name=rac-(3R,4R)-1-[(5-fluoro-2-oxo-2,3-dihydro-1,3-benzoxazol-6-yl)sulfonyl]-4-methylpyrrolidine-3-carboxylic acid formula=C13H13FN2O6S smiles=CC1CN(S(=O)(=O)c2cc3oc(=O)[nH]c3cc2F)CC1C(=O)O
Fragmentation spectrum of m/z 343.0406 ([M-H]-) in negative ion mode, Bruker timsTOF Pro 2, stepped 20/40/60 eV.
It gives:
```
132.010 -- 9
133.017 -- 13
149.012 -- 3
151.008 -- 48
152.015 -- 29
179.026 -- 2
196.978 -- 4
214.970 -- 3
215.977 -- 5
230.989 -- 4
231.077 -- 3
279.046 -- 7
299.052 -- 28
343.041 -- 100
```
